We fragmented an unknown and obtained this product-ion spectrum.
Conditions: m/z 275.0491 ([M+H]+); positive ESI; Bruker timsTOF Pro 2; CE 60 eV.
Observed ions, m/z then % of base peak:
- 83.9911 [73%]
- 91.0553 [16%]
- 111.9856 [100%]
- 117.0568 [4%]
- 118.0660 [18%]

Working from [M+H]+: M = 275.0491 - 1.0073 = 274.0418 Da.
Taking C13H10N2O3S from the 45 candidates at 10 ppm (+2.2 ppm error, RDBE 10).
Going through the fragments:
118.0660 C8H8N+, loss of C5H3NO3S
111.9856 C4H2NOS+, loss of C9H9NO2
91.0553 C7H7+, loss of C6H4N2O3S; benzyl/tropylium
83.9911 C3H2NS+, loss of C10H9NO3
Possible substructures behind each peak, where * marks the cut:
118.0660 *C1CN(*)c2ccccc21
111.9856 *C(=O)c1cscn1
83.9911 *c1cscn1
The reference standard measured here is 1-(1,3-thiazole-4-carbonyl)-2,3-dihydro-1H-indole-3-carboxylic acid, C13H10N2O3S, O=C(O)C1CN(C(=O)c2cscn2)c2ccccc21.
